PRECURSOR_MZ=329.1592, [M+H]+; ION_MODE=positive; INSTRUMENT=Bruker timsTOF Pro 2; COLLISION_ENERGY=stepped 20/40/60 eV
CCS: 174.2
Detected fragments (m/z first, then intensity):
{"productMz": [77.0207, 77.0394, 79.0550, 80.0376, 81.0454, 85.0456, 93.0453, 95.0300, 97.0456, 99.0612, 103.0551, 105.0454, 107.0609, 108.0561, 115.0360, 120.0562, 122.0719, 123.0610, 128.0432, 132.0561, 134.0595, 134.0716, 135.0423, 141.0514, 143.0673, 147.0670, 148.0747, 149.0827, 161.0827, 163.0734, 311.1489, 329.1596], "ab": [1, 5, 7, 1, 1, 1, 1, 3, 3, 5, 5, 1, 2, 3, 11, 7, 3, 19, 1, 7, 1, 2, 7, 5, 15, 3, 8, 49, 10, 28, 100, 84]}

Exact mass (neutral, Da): 328.1511. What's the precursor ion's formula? C15H20F3N4O+. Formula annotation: C15H19F3N4O. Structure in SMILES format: Cc1cc2c(NCC3(O)CCCC(C(F)(F)F)C3)nccn2n1.
